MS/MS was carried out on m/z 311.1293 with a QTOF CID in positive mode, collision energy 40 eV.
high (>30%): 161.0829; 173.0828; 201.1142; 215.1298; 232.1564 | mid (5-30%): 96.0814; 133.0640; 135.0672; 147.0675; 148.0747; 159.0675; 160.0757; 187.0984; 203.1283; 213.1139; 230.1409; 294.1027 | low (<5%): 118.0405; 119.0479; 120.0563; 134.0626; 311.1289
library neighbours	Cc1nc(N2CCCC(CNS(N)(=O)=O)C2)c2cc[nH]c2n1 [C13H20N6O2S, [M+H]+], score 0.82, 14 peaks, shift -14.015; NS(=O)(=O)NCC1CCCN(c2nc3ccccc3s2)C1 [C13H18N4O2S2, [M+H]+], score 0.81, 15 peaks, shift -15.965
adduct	[M+H]+
candidate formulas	C12H24ClN2O3P (+2.3 ppm), C12H18N6O2S (+2.7 ppm), C14H24F2OS2 (-5.3 ppm), C6H18ClF3N8O (-7.7 ppm); 43 CHNOPSFCl formulas within 10 ppm
formula	C12H18N6O2S
fragments	215.1298 C12H15N4+; 201.1142 C11H13N4+; 161.0829 C8H9N4+
groups	sulfonamide, piperidine, pyrimidine
smiles	NS(=O)(=O)NCC1CCCN(c2ncnc3[nH]ccc23)C1
name	N-[(1-{7H-pyrrolo[2,3-d]pyrimidin-4-yl}piperidin-3-yl)methyl]aminosulfonamide
